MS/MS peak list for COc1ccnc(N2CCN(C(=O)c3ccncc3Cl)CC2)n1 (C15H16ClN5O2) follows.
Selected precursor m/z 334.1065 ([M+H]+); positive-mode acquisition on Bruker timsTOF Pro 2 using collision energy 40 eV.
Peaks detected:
- large (above 30% of base peak): 139.990
- medium (5-30%): 152.082,111.995,183.033,109.040,209.048,126.067
- small (below 5%): 193.109,334.107,84.984,227.094,255.088,280.120,178.098
Ion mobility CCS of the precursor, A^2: 176.2
